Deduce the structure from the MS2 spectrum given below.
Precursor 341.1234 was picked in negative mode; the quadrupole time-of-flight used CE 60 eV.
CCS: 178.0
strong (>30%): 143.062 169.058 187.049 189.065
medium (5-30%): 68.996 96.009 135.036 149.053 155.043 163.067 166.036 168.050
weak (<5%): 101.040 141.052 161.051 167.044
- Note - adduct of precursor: [M-H]-
- Mass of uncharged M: 342.1304
- PRECURSOR_FORMULA: C15H16F3N4O2-
- Annotate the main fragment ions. 189.065 C8H8F3N2-, 187.049 C8H6F3N2-, 169.058 C8H7F2N2-, 155.043 C7H5F2N2-, 143.062 C9H7N2-
- Annotate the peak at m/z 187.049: C8H6F3N2-
- Loss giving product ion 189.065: C7H8N2O2
- Identify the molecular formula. C15H17F3N4O2
- Index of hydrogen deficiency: 8
- What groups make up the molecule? amide; pyrazole; trifluoromethyl
- Enter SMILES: C(F)(F)(F)c1nn(CC(=O)NCc2cc(C)no2)c2c1CCCC2
- Name: N-[(3-methyl-1,2-oxazol-5-yl)methyl]-2-[3-(trifluoromethyl)-4,5,6,7-tetrahydro-1H-indazol-1-yl]acetamide
